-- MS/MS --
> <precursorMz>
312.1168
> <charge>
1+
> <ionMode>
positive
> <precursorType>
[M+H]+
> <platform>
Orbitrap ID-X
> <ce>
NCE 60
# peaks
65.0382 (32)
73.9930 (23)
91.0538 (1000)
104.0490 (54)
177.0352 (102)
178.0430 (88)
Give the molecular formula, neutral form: C17H17N3OS. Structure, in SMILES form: OCCn1c(SCc2ccccc2)nnc1-c1ccccc1.
